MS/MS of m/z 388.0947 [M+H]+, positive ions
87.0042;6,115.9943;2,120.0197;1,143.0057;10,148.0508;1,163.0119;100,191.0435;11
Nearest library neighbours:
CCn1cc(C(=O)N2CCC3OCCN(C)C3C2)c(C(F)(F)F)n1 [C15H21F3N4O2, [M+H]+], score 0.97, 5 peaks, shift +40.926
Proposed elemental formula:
C16H16F3N3O3S
Output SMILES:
CCn1ncc(C(=O)N2CCS(=O)(=O)c3ccccc3C2)c1C(F)(F)F
Instrument:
Bruker timsTOF Pro 2
CE:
60 eV
Collision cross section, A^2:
180.0
